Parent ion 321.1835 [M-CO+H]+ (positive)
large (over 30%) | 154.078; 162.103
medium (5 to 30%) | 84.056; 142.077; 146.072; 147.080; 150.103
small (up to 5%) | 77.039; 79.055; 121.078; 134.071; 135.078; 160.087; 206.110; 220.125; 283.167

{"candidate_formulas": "C18H33ClS2 (-0.2 ppm), C11H22ClFN10 (+2.8 ppm), C19H20N6O (+3.7 ppm), C14H28F3O4P (+9.8 ppm), C13H25ClN6O3 (+10.0 ppm); 52 CHNOPSFCl formulas within 10 ppm", "formula": "C19H20N6O", "fragments": "162.103 C9H12N3+, 150.103 C8H12N3+, 147.080 C8H9N3+, 146.072 C8H8N3+, 77.039 C6H5+", "diagnostic_ions": "77.039 = phenyl", "smiles": "CCn1nc(C2CC2)cc1C(=O)Nc1nc2cc(C#N)ccc2n1CC", "instrument": "Bruker timsTOF Pro 2", "collision_energy": "40 eV", "ccs": "170.7"}
